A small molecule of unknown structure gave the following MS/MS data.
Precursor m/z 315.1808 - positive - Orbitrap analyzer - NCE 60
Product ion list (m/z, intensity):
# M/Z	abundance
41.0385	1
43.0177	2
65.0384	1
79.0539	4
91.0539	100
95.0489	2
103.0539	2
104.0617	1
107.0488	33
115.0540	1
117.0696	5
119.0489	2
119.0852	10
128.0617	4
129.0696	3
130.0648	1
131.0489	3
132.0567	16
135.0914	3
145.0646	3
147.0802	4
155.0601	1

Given [M+H]+, one obtains M = 315.1808 - 1.0073 = 314.1735 Da.
15 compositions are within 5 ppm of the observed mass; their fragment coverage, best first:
C17H22N4O2 -2.4 ppm, 100%
C10H19FN10O +2.5 ppm, 99%
C17H30OS2 -0.9 ppm, 76%
C16H26O6 +1.9 ppm, 76%
best_formula=C17H22N4O2 ppm_error=-2.4 rdbe=9
Subformula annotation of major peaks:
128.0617 C10H8+, loss of C7H15N4O2
119.0852 C9H11+, loss of C8H12N4O2
117.0696 C9H9+, loss of C8H14N4O2
107.0488 C7H7O+, loss of C10H16N4O
91.0539 C7H7+, loss of C10H16N4O2; benzyl/tropylium
Substructure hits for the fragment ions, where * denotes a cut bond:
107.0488 *Cc1ccccc1O*
91.0539 *Cc1ccccc1*
Output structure c1ccc(OC2CC2)c(Cn2cc(CN3CCOCC3)nn2)c1, formula C17H22N4O2.
